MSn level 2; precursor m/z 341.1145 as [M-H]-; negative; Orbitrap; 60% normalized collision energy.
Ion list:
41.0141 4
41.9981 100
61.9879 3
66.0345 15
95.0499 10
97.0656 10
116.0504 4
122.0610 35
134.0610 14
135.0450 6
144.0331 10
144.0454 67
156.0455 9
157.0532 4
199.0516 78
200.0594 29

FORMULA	C18H18N2O5
SMILES	O=C(NC(C(=O)O)c1ccc2c(c1)CCO2)c1noc2c1CCCC2
